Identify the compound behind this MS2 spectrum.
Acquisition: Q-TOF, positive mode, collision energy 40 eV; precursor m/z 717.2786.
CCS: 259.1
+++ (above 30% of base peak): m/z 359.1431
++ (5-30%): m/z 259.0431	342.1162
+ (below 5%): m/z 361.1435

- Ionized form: [2M+H]+
- Chemical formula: C19H22N2O3S
- Propose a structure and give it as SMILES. NC1CCCN(C(=O)c2ccccc2CS(=O)(=O)c2ccccc2)C1
